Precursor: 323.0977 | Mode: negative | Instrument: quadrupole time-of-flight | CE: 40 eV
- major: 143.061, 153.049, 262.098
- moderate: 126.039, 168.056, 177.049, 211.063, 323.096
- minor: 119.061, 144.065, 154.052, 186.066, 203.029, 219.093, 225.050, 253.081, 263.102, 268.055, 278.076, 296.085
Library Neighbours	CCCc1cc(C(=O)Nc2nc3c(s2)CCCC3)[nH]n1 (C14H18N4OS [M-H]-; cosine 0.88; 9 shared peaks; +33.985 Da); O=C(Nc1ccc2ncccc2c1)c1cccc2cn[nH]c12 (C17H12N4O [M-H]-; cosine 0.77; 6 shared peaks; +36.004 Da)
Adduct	[M-H]-
Candidate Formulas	C17H16N4OS (+1.5 ppm), C14H14F6N2 (-3.5 ppm), C14H14F2N4O3 (+4.9 ppm), C9H12F4N8O (-6.3 ppm), C11H20F4O4S (+9.7 ppm); 64 CHNOPSFCl formulas within 10 ppm
Formula	C17H16N4OS
Fragments	296.085 C16H14N3OS-, 168.056 C10H6N3-, 153.049 C7H9N2S-, 143.061 C9H7N2-, 126.039 C6H8NS-
Smiles	O=C(Nc1nc2c(s1)CCCC2)c1cc(-c2ccccc2)[nH]n1
